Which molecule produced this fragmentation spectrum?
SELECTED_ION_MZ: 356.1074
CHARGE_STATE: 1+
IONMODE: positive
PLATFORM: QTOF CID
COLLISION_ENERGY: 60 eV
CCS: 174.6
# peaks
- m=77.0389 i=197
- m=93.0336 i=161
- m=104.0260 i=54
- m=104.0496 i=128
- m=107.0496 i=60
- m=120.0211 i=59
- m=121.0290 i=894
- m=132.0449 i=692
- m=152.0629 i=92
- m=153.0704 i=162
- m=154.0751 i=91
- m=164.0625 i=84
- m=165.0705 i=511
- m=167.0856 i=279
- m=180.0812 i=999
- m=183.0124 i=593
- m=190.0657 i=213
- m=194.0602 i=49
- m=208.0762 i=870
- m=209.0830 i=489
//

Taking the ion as [M+H]+, the neutral mass is 356.1074 - 1.0073 = 355.1001 Da.
For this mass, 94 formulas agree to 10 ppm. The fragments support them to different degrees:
C13H12F3N7O2 -0.9 ppm, 100%
C14H16F2N5O2P -2.4 ppm, 100%
C18H17N3O3S +3.0 ppm, 100%
Coverage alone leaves C18H17N3O3S and C13H12F3N7O2 tied. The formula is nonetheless C18H17N3O3S (+3.0 ppm, RDBE 12).
Which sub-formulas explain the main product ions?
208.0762 C14H10NO+, loss of C4H8N2O2S
190.0657 C14H8N+, loss of C4H10N2O3S
183.0124 C8H7O3S+, loss of C10H11N3
180.0812 C13H10N+, loss of C5H8N2O3S
132.0449 C8H6NO+, loss of C10H12N2O2S
104.0496 C7H6N+, loss of C11H12N2O3S
77.0389 C6H5+, loss of C12H13N3O3S; phenyl
Suggested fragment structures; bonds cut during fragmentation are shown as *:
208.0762 *Cc1cccc(NC(=O)c2ccc(*)cc2)c1
183.0124 *C(=O)c1ccc(S(C)(=O)=O)cc1
132.0449 *Cc1cccc(NC(*)=O)c1
104.0496 *Cc1cccc(N*)c1
Structure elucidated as n1ccn(Cc2cccc(NC(=O)c3ccc(S(C)(=O)=O)cc3)c2)c1; its formula is C18H17N3O3S.
